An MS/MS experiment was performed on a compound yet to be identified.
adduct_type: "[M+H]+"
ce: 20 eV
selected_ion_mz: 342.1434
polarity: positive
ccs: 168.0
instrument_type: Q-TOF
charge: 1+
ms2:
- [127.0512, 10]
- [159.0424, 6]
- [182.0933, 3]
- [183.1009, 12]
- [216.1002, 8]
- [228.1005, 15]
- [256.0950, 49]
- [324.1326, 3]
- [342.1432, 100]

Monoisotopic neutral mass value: 341.1351. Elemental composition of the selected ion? C16H19F3N3O2+. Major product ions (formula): 324.1326 C16H17F3N3O+, 256.0950 C13H13F3NO+, 228.1005 C12H13F3N+, 216.1002 C11H13F3N+, 159.0424 C8H6F3+, 127.0512 C5H7N2O2+. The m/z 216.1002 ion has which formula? C11H13F3N+. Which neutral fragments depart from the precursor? H2O (water) to 324.1326. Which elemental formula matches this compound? C16H18F3N3O2. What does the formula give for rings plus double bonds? 8. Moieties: amide; imide; tertiary amine; urea; benzene ring; trifluoromethyl. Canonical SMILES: O=C(CN(Cc1ccccc1C(F)(F)F)C1CC1)N1CCNC1=O.
